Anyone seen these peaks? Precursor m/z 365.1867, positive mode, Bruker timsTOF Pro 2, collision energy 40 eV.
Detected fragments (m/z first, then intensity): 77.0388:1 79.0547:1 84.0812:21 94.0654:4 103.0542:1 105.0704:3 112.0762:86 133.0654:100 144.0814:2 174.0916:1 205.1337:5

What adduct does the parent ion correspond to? [M+H]+. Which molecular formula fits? C22H24N2O3. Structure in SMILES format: O=C(Nc1ccccc1)C1CCN(C(=O)Cc2ccc3c(c2)CCO3)CC1. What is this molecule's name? 1-[2-(2,3-dihydro-1-benzofuran-5-yl)acetyl]-N-phenylpiperidine-4-carboxamide.
